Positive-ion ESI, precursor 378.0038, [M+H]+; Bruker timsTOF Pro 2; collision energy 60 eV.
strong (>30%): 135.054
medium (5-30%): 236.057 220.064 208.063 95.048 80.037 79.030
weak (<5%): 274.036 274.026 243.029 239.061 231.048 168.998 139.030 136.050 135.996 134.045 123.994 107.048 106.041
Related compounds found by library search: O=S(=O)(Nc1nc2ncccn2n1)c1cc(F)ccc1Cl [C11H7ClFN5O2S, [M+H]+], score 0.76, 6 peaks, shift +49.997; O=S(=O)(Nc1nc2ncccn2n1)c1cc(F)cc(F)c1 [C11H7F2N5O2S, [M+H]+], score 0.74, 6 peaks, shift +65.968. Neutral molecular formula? C12H7ClF3N5O2S. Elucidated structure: c1(C(F)(F)F)cccc(Cl)c1S(=O)(=O)Nc1nc2ncccn2n1.
